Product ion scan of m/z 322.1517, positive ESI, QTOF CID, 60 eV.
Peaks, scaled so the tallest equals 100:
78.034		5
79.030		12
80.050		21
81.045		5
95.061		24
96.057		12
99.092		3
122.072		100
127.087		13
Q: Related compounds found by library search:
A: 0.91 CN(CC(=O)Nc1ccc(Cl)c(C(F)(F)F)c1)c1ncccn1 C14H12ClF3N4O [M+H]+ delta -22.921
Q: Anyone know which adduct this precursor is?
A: [M+H]+
Q: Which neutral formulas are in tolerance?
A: C14H19N5O4 (+2.2 ppm), C15H20FN5S (+6.5 ppm), C14H22ClF2N3O (+7.7 ppm); 30 CHNOPSFCl formulas within 10 ppm
Q: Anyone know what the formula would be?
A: C14H19N5O4
Q: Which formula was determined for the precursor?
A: C14H20N5O4+
Q: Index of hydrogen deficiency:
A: 8
Q: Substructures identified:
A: ester; lactam; piperazine; pyrimidine
Q: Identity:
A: 2-[(pyrimidin-2-yl)amino]ethyl 2-(4-ethyl-2,3-dioxopiperazin-1-yl)acetate
Q: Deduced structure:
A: CCN1CCN(CC(=O)OCCNc2ncccn2)C(=O)C1=O
